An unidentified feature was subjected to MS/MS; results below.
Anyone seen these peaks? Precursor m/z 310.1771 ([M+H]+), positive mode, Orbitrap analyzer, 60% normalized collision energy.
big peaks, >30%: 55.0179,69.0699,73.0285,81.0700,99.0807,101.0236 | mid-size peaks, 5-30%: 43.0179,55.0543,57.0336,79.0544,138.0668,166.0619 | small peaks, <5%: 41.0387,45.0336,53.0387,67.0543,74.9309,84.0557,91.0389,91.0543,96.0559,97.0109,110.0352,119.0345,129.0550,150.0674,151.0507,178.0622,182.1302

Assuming [M+H]+, what neutral mass results? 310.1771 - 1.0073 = 309.1698 Da.
Candidates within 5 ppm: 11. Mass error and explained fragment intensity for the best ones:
C12H24FN3O5 -0.6 ppm, 86%
C13H28NO5P -2.2 ppm, 85%
C15H23N3O4 +3.1 ppm, 99%
C13H25F2N3OS +3.8 ppm, 79%
Most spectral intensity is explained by C15H23N3O4; it sits at +3.1 ppm with RDBE 6.
Observed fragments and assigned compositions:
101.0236 C4H5O3+, loss of C11H19N3O
99.0807 C6H11O+, loss of C9H13N3O3
73.0285 C3H5O2+, loss of C12H19N3O2
69.0699 C5H9+, loss of C10H15N3O4
55.0179 C3H3O+, loss of C12H21N3O3
Confirmed: CCOC(=O)CCC(=O)Nc1cnn(CC2CCOCC2)c1 (C15H23N3O4).
